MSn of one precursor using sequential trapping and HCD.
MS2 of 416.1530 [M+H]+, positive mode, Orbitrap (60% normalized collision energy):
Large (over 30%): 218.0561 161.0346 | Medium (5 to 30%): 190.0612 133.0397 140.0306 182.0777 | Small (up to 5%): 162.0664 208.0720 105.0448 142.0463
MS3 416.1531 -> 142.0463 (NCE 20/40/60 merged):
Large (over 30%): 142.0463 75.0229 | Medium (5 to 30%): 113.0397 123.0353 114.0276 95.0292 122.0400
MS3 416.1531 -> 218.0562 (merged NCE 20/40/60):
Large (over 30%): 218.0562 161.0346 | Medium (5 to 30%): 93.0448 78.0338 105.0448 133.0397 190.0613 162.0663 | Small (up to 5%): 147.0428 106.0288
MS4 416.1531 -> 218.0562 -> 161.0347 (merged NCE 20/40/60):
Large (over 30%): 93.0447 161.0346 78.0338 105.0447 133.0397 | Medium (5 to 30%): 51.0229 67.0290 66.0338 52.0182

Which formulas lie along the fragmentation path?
C20H20F2N5O3+ -(C13H14N4O3)-> C7H6F2N+
C20H20F2N5O3+ -(C10H12F2N2)-> C10H8N3O3+ -(C2H3NO)-> C8H5N2O2+
Assigned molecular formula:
C20H19F2N5O3
Identify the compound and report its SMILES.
Cn1c(=O)c2cc(C(=O)NC3CCN(c4ccc(F)cc4F)C3)cnc2n(C)c1=O
